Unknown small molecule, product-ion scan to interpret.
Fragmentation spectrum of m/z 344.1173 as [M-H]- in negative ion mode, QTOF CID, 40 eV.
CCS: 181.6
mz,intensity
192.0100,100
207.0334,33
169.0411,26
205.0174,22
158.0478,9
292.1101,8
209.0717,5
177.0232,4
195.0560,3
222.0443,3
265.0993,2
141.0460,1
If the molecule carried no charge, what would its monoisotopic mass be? 345.1244
What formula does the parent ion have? C18H19ClN3O2-
Determine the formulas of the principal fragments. 209.0717 C13H9N2O-; 207.0334 C10H8ClN2O-; 205.0174 C10H6ClN2O-; 195.0560 C12H7N2O-; 177.0232 C9H6ClN2-; 169.0411 C10H5N2O-
Looking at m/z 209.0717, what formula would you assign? C13H9N2O-
Identify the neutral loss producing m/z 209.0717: C5H10ClNO
Predicted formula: C18H20ClN3O2
Index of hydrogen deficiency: 10
Substructure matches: lactam, methoxy, aniline nitrogen, benzene ring, pyridine, aryl chloride
Molecular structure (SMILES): COc1ccc2ncc(Cl)c(NCC3CC(=O)N(C4CC4)C3)c2c1
Exam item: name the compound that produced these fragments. 4-{[(3-chloro-6-methoxyquinolin-4-yl)amino]methyl}-1-cyclopropylpyrrolidin-2-one
